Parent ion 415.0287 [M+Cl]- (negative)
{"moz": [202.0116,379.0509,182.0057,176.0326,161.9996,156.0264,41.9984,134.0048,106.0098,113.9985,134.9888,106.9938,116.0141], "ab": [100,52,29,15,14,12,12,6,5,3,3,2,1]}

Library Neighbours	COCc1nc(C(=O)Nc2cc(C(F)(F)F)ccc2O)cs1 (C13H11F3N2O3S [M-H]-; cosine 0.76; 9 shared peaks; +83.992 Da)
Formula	C15H10F6N2O3
Precursor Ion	C15H10ClF6N2O3-
Fragments	379.0509 C15H9F6N2O3-; 202.0116 C8H3F3NO2-; 182.0057 C8H2F2NO2-; 176.0326 C7H5F3NO-; 161.9996 C8HFNO2-; 156.0264 C7H4F2NO-; 134.0048 C7HFNO-; 41.9984 CNO-
Groups	phenol; urea; benzene ring; trifluoromethyl
Smiles	O=C(Nc1cc(C(F)(F)F)ccc1O)Nc1cc(C(F)(F)F)ccc1O
Instrument	Orbitrap ID-X, MSn scans merged into one pseudo-MS2
Collision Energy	NCE 15/20/40/60 merged
